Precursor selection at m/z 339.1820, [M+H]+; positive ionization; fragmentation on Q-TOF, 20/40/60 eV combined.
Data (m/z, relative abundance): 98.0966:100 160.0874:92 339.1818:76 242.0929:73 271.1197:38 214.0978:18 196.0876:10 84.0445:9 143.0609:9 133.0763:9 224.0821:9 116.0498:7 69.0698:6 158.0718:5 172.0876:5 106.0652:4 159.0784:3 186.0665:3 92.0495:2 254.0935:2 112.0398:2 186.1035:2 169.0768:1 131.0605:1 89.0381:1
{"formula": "C19H22N4O2", "name": "1-cyclopentyl-5-oxo-N-[3-(1H-pyrazol-5-yl)phenyl]pyrrolidine-3-carboxamide", "smiles": "O=C(Nc1cccc(-c2ccn[nH]2)c1)C1CC(=O)N(C2CCCC2)C1"}
